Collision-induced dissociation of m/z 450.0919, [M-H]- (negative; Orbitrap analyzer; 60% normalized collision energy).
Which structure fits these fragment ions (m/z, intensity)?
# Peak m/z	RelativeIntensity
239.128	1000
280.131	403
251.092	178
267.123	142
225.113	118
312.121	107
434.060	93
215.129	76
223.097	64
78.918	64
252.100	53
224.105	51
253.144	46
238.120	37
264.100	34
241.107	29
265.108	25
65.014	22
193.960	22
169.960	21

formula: C22H22BrN5O
smiles: CC(C)(C)c1ccc(-c2nc3nc(CNc4ccc(Br)cc4)cc(=O)n3[nH]2)cc1
name: 5-{[(4-BROMOPHENYL)AMINO]METHYL}-2-(4-TERT-BUTYLPHENYL)-4H,7H-[1,2,4]TRIAZOLO[1,5-A]PYRIMIDIN-7-ONE
